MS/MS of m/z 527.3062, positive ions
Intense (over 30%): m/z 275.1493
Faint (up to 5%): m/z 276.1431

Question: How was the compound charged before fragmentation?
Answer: [2M+Na]+
Question: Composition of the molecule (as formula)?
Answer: C12H20N4O2
Question: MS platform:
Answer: Bruker timsTOF Pro 2
Question: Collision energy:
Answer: 40 eV
Question: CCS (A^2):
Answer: 230.1
